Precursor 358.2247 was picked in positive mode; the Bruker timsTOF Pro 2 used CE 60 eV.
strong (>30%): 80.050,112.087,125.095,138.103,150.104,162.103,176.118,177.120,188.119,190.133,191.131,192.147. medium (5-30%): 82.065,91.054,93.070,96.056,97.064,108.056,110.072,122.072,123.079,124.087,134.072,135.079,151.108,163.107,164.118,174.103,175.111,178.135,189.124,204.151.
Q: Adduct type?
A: [M+H]+
Q: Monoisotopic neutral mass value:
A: 357.2165
Q: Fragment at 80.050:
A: C5H6N+
Q: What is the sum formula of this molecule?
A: C19H27N5O2
Q: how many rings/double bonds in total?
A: 9
Q: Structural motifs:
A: amide, nitrile, pyrrolidine
Q: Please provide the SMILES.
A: CC(C)c1n[nH]c(C2CN(C(=O)C3(C#N)CCOCC3)CC2C2CC2)n1
